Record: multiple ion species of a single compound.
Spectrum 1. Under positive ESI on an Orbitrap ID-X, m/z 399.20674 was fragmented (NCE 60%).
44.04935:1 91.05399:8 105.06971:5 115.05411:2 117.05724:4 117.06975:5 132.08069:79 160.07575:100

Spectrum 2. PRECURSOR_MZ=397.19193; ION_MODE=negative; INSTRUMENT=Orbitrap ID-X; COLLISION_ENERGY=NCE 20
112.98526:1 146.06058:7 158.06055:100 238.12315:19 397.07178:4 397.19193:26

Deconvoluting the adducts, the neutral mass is 398.1995 from 399.20674 as [M+H]+; 398.1992 from 397.19193 as [M-H]-.
Formula: C26H26N2O2
Fragments: from the [M-H]- precursor, 238.12315 C16H16NO-, 158.06055 C10H8NO-, 146.06058 C9H8NO-
Smiles: CC(NC(=O)C(Cc1ccccc1)Cc1ccccc1)c1ccc2c(c1)CC(=O)N2
